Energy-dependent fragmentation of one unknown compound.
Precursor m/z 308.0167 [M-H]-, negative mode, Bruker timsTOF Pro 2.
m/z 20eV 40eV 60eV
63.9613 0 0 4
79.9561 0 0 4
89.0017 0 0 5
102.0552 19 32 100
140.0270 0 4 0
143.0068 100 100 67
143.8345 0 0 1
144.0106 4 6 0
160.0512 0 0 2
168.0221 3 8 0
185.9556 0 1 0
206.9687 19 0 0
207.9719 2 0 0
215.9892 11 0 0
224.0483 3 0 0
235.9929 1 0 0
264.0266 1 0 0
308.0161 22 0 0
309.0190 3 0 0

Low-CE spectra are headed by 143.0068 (C7H5ClF-); high-CE spectra are headed by 102.0552 (C4H8NO2-).
- Which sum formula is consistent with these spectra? C11H13ClFNO4S
- Compound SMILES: CC(C(=O)O)N(C)S(=O)(=O)Cc1c(F)cccc1Cl
